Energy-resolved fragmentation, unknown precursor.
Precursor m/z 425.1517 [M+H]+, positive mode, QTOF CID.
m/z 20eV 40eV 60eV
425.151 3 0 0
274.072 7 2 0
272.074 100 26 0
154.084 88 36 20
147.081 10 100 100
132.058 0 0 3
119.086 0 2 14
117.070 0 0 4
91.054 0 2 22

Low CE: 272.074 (C15H14NO2S+) most intense. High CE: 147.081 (C10H11O+) most intense.
Which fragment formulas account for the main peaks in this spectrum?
272.074 C15H14NO2S+, 154.084 C6H11F3N+, 147.081 C10H11O+, 119.086 C9H11+, 91.054 C7H7+
What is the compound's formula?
C21H23F3N2O2S
Suggested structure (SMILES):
CC(C)c1ccc(C(=O)Nc2sccc2C(=O)N2CCCC(C(F)(F)F)C2)cc1
